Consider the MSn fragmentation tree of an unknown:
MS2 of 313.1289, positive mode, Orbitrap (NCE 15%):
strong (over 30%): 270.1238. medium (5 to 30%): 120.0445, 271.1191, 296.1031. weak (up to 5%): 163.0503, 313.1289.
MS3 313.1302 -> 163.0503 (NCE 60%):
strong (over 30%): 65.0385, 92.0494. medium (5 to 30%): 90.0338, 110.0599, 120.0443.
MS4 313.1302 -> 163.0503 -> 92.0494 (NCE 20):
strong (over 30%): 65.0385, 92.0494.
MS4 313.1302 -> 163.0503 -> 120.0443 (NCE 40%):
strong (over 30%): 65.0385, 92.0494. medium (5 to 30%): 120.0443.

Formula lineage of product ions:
C16H17N4O3+ -(C8H10N2O)-> C8H7N2O2+ -(C2HNO2)-> C6H6N+
C16H17N4O3+ -(C8H10N2O)-> C8H7N2O2+ -(CHNO)-> C7H6NO+
Q: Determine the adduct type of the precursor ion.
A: [M+H]+
Q: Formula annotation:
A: C16H16N4O3
Q: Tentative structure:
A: c1(NC(N)=O)ccc(C(=O)Nc2ccc(NC(C)=O)cc2)cc1
